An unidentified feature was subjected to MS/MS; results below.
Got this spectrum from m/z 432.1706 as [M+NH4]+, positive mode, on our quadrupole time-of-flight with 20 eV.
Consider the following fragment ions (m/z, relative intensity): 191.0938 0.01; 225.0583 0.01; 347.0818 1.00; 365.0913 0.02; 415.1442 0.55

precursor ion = C20H26N5O4S+
formula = C20H22N4O4S
rdbe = 12
groups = aniline nitrogen; sulfonamide; benzene ring
smiles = Cc1c(NS(=O)(=O)c2ccc(OC3CCCC3)cc2)cccc1-n1cn[nH]c1=O
name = 4-(cyclopentyloxy)-N-[2-methyl-3-(5-oxo-4,5-dihydro-1H-1,2,4-triazol-4-yl)phenyl]benzene-1-sulfonamide
